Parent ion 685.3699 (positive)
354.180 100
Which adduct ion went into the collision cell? [2M+Na]+. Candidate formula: C18H25N3O3. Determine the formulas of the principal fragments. 354.180 C18H25N3NaO3+. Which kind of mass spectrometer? Bruker timsTOF Pro 2. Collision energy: 20 eV. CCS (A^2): 275.1.
